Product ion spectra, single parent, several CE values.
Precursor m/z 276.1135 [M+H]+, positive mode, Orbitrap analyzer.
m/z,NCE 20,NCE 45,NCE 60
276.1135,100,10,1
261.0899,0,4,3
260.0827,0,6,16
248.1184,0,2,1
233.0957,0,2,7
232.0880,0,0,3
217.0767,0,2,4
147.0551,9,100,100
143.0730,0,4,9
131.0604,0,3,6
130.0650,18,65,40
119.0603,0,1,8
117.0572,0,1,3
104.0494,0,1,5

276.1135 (C17H14N3O+) dominates at low energy and 147.0551 (C8H7N2O+) at high energy.
{"formula": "C17H13N3O", "smiles": "Cn1cc(C=C2C(=O)Nc3cccnc32)c2ccccc21"}
